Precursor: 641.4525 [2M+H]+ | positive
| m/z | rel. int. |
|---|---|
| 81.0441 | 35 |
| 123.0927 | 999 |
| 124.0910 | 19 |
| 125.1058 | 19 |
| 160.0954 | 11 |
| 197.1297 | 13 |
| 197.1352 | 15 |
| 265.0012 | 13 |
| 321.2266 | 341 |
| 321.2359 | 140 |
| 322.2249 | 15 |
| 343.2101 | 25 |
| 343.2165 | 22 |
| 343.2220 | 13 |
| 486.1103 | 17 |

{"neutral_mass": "320.2212", "formula": "C17H28N4O2", "precursor_ion": "C34H57N8O4+", "fragments": "321.2266 C17H29N4O2+, 123.0927 C7H11N2+, 81.0441 C4H5N2+", "groups": "amide, tertiary amine, pyrazole", "smiles": "CC(C)n1cc(CN2CCCN(C(=O)C3CCOC3)CC2)cn1", "instrument": "Bruker timsTOF Pro 2", "collision_energy": "40 eV", "ccs": "251.5"}
